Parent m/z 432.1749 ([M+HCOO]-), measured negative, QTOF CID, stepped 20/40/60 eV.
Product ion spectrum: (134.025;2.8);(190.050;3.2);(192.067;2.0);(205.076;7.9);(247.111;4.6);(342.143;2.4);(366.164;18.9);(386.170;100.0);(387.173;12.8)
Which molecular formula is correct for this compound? C18H24F3N3O3
Molecular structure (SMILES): O=C(CN1CCCN(CC(F)(F)F)CC1)Nc1ccc2c(c1)OCCCO2
